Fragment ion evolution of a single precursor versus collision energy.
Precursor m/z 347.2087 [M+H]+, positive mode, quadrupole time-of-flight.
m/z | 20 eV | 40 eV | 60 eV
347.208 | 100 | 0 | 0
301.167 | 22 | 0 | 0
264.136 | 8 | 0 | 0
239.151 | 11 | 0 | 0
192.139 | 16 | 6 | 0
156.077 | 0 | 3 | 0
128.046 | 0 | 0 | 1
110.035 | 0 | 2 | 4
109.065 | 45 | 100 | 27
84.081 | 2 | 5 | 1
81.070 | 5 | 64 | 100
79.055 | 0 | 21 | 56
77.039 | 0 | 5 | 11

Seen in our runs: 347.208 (C18H27N4O3+) tops the low-energy scan, 81.070 (C6H9+) tops the high-energy scan.
{"fragments": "301.167 C16H21N4O2+, 239.151 C11H19N4O2+, 192.139 C12H18NO+, 109.065 C7H9O+, 81.070 C6H9+, 79.055 C6H7+, 77.039 C6H5+", "formula": "C18H26N4O3", "smiles": "CCOC(=O)c1c[nH]n(C2CCN(C(=O)C3=CCCCC3)CC2)c1=N", "name": "ethyl 2-[1-(cyclohex-1-ene-1-carbonyl)piperidin-4-yl]-3-imino-2,3-dihydro-1H-pyrazole-4-carboxylate"}
